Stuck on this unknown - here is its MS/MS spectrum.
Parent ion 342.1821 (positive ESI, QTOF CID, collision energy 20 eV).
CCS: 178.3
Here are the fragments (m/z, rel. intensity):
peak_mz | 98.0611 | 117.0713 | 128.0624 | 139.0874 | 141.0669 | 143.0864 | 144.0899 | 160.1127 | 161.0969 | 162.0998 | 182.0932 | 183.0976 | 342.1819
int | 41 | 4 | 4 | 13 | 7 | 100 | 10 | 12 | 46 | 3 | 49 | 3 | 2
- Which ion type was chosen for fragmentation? [M+H]+
- Determine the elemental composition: C19H23N3O3
- SMILES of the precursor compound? Cc1noc(C2CC2)c1NC(=O)NC1(CO)CCCc2ccccc21
